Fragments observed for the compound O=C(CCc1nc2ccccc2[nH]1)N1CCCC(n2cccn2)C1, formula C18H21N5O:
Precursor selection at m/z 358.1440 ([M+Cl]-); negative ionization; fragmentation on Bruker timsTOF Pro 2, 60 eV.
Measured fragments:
abundant (over 30%): 143.0620
less abundant (5 to 30%): 171.0560 117.0463
low abundance (up to 5%): 130.0547
Collision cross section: 185.9
